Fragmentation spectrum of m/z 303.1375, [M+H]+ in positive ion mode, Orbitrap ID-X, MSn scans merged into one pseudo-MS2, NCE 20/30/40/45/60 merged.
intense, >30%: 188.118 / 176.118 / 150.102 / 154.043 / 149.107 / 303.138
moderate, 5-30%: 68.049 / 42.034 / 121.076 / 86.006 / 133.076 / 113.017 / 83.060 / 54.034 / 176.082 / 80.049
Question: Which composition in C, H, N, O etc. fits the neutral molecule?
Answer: C14H18N6S
Question: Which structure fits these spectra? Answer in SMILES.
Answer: Cc1cc(NC2CN(c3nnc(C)s3)C2)nc(C2CC2)n1
Question: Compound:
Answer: 2-Cyclopropyl-6-methyl-N-[1-(5-methyl-1,3,4-thiadiazol-2-yl)azetidin-3-yl]pyrimidin-4-amine
